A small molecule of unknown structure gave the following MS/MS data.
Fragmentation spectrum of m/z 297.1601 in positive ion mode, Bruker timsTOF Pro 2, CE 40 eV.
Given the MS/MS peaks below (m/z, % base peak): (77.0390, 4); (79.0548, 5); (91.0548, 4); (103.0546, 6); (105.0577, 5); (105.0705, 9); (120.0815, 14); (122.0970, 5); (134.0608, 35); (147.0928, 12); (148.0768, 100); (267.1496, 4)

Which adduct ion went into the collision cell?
[M+H]+
Proposed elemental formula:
C18H20N2O2
Structure, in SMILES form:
CN(C)c1ccc(C(=O)NC2(c3ccccc3)COC2)cc1
Identify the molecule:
4-(dimethylamino)-N-(3-phenyloxetan-3-yl)benzamide
